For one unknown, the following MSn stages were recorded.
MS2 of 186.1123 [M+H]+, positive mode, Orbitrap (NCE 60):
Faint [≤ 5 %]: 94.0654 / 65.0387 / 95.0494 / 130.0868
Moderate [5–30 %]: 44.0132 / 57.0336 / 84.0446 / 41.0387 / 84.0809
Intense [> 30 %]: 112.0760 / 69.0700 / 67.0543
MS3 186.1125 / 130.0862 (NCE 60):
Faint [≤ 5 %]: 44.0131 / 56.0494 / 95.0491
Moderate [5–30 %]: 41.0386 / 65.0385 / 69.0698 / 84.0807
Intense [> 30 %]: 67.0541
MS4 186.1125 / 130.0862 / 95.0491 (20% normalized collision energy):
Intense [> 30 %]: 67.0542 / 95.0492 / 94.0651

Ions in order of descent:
C9H16NO3+, minus C3H4O gives C6H12NO2+, minus H5NO gives C6H7O+
- Which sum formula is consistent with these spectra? C9H15NO3
- Structure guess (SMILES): CCC(=O)NC1CCC(C(=O)O)C1
